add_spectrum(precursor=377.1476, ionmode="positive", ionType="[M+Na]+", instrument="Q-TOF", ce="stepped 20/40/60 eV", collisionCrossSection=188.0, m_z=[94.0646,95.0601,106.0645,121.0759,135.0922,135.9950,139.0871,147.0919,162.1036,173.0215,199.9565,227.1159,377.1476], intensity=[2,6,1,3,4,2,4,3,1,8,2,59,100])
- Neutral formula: C20H22N2O4
- Suggested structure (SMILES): C(c1cccc(CNC(=O)c2cccc(OC)c2O)c1)N1CCCC1=O
